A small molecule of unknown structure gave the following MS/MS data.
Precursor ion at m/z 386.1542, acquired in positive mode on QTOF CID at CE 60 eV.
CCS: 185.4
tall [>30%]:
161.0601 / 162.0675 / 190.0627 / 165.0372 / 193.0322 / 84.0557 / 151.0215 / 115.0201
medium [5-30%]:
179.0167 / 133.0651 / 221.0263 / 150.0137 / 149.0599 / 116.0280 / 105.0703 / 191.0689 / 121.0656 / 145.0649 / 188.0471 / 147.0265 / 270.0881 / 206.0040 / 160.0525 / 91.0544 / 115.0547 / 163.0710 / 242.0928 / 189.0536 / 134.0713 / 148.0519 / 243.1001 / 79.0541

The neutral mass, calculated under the [M+H]+ assumption, is 386.1542 - 1.0073 = 385.1469 Da.
103 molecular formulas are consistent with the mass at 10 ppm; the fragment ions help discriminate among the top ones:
C17H24FN3O4S -0.6 ppm, 97%
C11H25FN7O3PS +2.1 ppm, 97%
C20H23N3O3S +2.4 ppm, 99%
C12H19N9O6 +2.8 ppm, 89%
Result: C20H23N3O3S (+2.4 ppm, RDBE 11). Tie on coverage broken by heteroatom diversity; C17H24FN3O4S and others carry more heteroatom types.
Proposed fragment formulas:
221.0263 C11H9O3S+, loss of C9H15N3
193.0322 C10H9O2S+, loss of C10H15N3O
179.0167 C9H7O2S+, loss of C11H17N3O
165.0372 C9H9OS+, loss of C11H15N3O2
161.0601 C10H9O2+, loss of C10H15N3OS
133.0651 C9H9O+, loss of C11H15N3O2S
84.0557 C3H6N3+, loss of C17H18O3S
Q: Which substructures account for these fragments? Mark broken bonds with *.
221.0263 *SCc1cc(=O)oc2c(C)c(O)ccc12
161.0601 *c1ccc2c(*)cc(=O)oc2c1C
84.0557 *c1nnc(C)n1*
Candidate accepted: Cc1c(O)ccc2c(CSc3nnc(C)n3C3CCCCC3)cc(=O)oc12, C20H23N3O3S.
